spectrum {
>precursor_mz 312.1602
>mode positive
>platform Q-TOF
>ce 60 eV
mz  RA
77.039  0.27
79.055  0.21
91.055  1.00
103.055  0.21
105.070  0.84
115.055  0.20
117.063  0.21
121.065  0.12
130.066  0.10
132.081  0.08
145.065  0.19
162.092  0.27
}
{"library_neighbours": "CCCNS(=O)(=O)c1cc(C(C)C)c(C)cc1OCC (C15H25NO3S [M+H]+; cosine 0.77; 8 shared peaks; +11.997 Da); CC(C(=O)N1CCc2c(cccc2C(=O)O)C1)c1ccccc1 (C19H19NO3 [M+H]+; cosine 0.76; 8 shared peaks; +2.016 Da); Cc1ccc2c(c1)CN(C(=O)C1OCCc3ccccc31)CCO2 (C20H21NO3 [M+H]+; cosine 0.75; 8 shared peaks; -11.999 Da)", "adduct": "[M+H]+", "candidate_formulas": "C12H27ClN3O2P (-0.1 ppm), C12H21N7OS (+0.3 ppm), C19H21NO3 (+2.5 ppm), C16H25NO3S (-8.3 ppm); 27 CHNOPSFCl formulas within 10 ppm", "formula": "C19H21NO3", "fragments": "162.092 C10H12NO+, 145.065 C10H9O+, 115.055 C9H7+, 105.070 C8H9+, 103.055 C8H7+, 91.055 C7H7+, 79.055 C6H7+, 77.039 C6H5+", "diagnostic_ions": "91.055 = benzyl/tropylium; 77.039 = phenyl", "smiles": "COC(C(=O)N1CCOc2ccc(C)cc2C1)c1ccccc1", "name": "2-methoxy-1-(7-methyl-2,3,4,5-tetrahydro-1,4-benzoxazepin-4-yl)-2-phenylethan-1-one"}
